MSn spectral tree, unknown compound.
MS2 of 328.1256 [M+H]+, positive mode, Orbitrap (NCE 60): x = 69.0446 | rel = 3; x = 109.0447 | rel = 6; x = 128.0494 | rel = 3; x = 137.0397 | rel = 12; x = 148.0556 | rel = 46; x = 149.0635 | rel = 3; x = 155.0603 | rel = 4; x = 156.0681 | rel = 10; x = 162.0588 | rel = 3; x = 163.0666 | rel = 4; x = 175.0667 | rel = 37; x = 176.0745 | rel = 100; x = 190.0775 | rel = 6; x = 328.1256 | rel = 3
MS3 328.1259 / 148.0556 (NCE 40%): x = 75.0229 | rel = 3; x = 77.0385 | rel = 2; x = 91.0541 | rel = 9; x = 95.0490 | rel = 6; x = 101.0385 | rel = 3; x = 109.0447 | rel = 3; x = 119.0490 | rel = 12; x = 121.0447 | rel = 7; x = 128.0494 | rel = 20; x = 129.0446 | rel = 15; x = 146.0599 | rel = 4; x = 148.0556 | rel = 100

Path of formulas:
C18H16F2N3O+, minus C9H9FN2O gives C9H7FN+
Q: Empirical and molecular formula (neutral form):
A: C18H15F2N3O
Q: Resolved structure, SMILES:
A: Cc1ccc(F)cc1C(=O)NCc1ccc(-n2ccnc2)c(F)c1
